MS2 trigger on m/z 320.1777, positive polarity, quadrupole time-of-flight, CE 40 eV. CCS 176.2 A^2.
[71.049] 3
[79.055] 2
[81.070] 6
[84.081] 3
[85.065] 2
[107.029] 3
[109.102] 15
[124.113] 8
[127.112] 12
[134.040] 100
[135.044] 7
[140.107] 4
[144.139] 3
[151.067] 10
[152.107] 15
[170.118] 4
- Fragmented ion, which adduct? [M+H]+
- Formulas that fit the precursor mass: C10H22FN9S (+0.4 ppm), C8H24F2N7O2P (+2.2 ppm), C17H22FN3O2 (+2.6 ppm), C11H24F3N3O4 (-4.6 ppm), C20H21N3O (+6.1 ppm); 22 CHNOPSFCl formulas within 10 ppm
- Give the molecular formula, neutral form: C17H22FN3O2
- Major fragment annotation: 152.107 C9H14NO+; 134.040 C8H5FN+; 109.102 C8H13+
- Deduced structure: N(Cc1cc(C#N)ccc1F)C(=O)NCCCC1CCCCO1
